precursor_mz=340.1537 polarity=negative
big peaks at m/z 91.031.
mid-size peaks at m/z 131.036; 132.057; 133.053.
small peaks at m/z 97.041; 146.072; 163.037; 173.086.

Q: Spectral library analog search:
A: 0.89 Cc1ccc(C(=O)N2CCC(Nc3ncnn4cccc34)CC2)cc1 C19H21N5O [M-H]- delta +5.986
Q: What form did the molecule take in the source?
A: [M-H]-
Q: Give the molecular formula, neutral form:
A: C16H19N7O2
Q: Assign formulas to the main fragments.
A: 146.072 C8H8N3-, 133.053 C6H5N4-, 132.057 C7H6N3-, 131.036 C6H3N4-, 91.031 C5H3N2-
Q: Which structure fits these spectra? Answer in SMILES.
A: C1CN(c2cc(=O)n(C)c(=O)n2C)CC1Nc1ncnn2cccc12
Q: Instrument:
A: Bruker timsTOF Pro 2
Q: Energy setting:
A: 60 eV
Q: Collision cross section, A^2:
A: 186.0
